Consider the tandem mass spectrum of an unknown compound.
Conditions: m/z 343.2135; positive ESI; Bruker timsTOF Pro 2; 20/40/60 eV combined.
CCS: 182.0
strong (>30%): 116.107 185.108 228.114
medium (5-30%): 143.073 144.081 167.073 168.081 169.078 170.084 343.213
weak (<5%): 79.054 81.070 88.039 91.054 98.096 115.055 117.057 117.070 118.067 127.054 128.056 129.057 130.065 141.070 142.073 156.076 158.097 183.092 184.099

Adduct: [M+H]+
Neutral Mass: 342.2056
Precursor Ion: C19H27N4O2+
Formula: C19H26N4O2
Rdbe: 9
Name: N-{[2-(3,5-dimethyl-1H-pyrazol-1-yl)phenyl]methyl}-3-(hydroxymethyl)piperidine-1-carboxamide
Smiles: Cc1cc(C)n(-c2ccccc2CNC(=O)N2CCCC(CO)C2)n1
